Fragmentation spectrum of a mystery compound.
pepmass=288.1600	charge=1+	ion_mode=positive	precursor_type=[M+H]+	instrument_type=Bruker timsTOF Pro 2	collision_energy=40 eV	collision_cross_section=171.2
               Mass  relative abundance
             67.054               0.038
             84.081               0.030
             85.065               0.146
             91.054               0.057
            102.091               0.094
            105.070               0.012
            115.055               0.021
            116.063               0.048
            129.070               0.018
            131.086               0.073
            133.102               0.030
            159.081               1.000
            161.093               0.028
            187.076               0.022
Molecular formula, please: C17H21NO3
What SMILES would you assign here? Cc1ccc2c(CC(=O)NCC3CCCO3)coc2c1C
